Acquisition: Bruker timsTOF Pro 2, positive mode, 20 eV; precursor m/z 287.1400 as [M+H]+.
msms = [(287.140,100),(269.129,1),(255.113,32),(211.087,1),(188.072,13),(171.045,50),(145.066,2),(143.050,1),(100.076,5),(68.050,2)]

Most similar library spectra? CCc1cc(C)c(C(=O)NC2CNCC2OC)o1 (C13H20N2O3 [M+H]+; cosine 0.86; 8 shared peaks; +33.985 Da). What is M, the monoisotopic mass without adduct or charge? 286.1317. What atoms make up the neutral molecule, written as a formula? C16H18N2O3. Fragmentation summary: 255.113 C15H15N2O2+, 188.072 C11H10NO2+, 171.045 C11H7O2+, 100.076 C5H10NO+. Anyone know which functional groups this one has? amide, methoxy, secondary amine, benzene ring, pyrrolidine, furan. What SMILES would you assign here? COC1CNCC1NC(=O)c1cccc(-c2ccoc2)c1.
